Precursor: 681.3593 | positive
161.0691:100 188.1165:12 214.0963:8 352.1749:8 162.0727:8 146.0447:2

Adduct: [2M+Na]+
Formula: C17H23N5O2
Precursor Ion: C34H46N10NaO4+
Groups: methoxy; urea; pyridine; pyrazole
Smiles: COc1ccc(C)nc1NC(=O)NCc1ccn(C2CCCC2)n1
Instrument: Bruker timsTOF Pro 2
Collision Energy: 60 eV
Ccs: 261.0
